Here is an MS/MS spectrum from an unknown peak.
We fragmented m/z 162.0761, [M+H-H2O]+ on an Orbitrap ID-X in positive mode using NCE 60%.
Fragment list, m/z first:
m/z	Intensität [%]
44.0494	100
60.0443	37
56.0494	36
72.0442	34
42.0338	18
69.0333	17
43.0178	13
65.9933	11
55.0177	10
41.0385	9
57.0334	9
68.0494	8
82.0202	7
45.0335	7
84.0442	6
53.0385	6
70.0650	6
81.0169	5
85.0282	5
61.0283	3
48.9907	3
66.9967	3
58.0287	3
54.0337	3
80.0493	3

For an [M+H-H2O]+ ion, the uncharged species has mass 162.0761 + 17.0033 = 179.0794 Da.
Of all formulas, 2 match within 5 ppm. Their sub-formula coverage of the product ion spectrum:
C6H13NO5 +0.1 ppm, 91%
Fragment-based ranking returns C6H13NO5; error = +0.1 ppm, RDBE = 1.
Diagnostic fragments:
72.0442 C3H6NO+, loss of C3H6O3
60.0443 C2H6NO+, loss of C4H6O3
56.0494 C3H6N+, loss of C3H6O4
44.0494 C2H6N+, loss of C4H6O4
42.0338 C2H4N+, loss of C4H8O4
Product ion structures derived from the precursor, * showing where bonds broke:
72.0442 *C(*)C(N)C=O
60.0443 *C(N)C=O
So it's NC(C=O)C(O)C(O)C(O)CO, which fits C6H13NO5.
Reported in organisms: Escherichia coli
